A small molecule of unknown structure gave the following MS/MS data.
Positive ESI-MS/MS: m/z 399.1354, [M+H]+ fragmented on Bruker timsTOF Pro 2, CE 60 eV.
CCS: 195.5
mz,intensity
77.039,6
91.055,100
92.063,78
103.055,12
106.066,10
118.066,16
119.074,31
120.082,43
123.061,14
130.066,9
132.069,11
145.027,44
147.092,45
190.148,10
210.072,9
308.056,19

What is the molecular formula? C19H21F3N2O2S. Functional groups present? tertiary amine; aniline nitrogen; sulfonamide; benzene ring; trifluoromethyl. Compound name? N-(2-butyl-2,3-dihydro-1H-isoindol-5-yl)-2-(trifluoromethyl)benzene-1-sulfonamide. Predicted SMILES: C(F)(F)(F)c1ccccc1S(=O)(=O)Nc1ccc2c(c1)CN(CCCC)C2.
